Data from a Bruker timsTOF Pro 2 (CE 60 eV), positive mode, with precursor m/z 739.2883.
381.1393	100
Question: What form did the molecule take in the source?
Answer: [2M+Na]+
Question: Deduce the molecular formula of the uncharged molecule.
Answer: C20H20F2N2O2
